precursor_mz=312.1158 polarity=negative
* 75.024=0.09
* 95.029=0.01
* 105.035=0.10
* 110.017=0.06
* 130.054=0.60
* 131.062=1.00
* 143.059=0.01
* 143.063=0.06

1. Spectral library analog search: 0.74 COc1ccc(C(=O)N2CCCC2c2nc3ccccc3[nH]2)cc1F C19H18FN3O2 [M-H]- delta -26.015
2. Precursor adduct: [M-H]-
3. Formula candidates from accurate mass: C19H20ClNO (-0.8 ppm), C17H16FN3O2 (+1.3 ppm), C14H17F2N3O3 (-2.3 ppm), C13H25Cl2NO3 (+6.2 ppm), C10H21F2N5S2 (+7.8 ppm); 35 CHNOPSFCl formulas within 10 ppm
4. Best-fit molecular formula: C17H16FN3O2
5. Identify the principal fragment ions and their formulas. 131.062 C8H7N2-, 130.054 C8H6N2-, 105.035 C7H5O-, 75.024 C6H3-
6. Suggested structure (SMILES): C(CNC(=O)c1ccc(OC)cc1F)c1nc2ccccc2[nH]1
7. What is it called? N-[2-(1H-1,3-benzodiazol-2-yl)ethyl]-2-fluoro-4-methoxybenzamide
8. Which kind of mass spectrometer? Bruker timsTOF Pro 2
9. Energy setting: 60 eV
10. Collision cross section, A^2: 176.2
